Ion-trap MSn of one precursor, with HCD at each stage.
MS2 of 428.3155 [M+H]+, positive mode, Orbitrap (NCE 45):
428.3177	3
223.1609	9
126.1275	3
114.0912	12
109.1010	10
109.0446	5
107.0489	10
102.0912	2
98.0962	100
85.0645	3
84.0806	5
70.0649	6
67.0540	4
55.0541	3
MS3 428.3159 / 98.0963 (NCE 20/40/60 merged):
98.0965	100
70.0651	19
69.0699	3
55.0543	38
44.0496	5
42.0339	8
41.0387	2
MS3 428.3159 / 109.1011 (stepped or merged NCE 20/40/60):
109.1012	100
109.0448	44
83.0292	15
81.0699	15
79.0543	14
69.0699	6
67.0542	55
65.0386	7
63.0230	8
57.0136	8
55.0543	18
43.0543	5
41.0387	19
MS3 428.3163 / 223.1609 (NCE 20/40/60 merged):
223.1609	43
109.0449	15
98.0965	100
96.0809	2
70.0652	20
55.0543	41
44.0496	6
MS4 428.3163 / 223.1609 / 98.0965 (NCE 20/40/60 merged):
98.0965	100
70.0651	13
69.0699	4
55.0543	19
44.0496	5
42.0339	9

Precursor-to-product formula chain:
C27H42NO3+, minus C21H30O3 gives C6H12N+
C27H42NO3+, minus C19H29NO3 gives C8H13+
Provide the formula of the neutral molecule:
C27H41NO3
2D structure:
CC1=C2CC3C(CC(=O)C4CC(O)CCC43C)C2CCC12OC1CC(C)CNC1C2C
State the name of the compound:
Peimisine
What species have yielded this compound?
Fritillaria thunbergii, Fritillaria monantha and 16 more
